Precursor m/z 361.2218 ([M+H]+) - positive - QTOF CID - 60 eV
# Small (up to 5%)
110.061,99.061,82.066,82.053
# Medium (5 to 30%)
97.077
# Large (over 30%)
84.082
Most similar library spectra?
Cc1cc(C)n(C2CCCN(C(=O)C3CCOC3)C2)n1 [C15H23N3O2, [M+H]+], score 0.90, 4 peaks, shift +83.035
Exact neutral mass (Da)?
360.2137
Formula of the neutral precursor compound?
C17H27F3N4O
SMILES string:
CCC(C)C(NC(=O)N1CCCC(n2ccnc2CC)C1)C(F)(F)F
What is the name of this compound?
3-(2-ethyl-1H-imidazol-1-yl)-N-(1,1,1-trifluoro-3-methylpentan-2-yl)piperidine-1-carboxamide
